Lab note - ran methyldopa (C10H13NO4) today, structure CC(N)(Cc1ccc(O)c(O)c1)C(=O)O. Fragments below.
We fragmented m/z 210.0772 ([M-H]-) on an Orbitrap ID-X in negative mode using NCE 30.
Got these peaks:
s, >30%: [149.0604 [C9H9O2-], 122.0369 [C7H6O2-], 86.0243 [C3H4NO2-]]
m, 5-30%: [123.0447 [C7H7O2-], 109.0291 [C6H5O2-], 210.0764 [C10H12NO4-]]
w, <5%: [193.0498 [C10H9O4-], 154.0267]
